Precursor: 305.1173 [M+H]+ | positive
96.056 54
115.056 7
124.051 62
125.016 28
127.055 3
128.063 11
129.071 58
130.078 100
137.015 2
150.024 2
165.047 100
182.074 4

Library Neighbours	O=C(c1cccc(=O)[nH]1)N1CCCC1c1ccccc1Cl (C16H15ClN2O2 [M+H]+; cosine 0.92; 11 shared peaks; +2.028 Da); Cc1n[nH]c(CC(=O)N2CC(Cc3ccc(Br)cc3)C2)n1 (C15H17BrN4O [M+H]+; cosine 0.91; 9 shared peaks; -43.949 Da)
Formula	C15H17ClN4O
Fragments	165.047 C10H10Cl+, 130.078 C10H10+, 129.071 C10H9+, 128.063 C10H8+, 125.016 C7H6Cl+, 124.051 C5H6N3O+, 115.056 C9H7+, 96.056 C4H6N3+
Groups	amide, benzene ring, pyrrolidine, aryl chloride
Smiles	Cc1n[nH]c(CC(=O)N2CCCC2c2ccccc2Cl)n1
Name	1-[2-(2-chlorophenyl)pyrrolidin-1-yl]-2-(3-methyl-1H-1,2,4-triazol-5-yl)ethan-1-one
Instrument	Bruker timsTOF Pro 2
Collision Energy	40 eV
Ccs	170.4
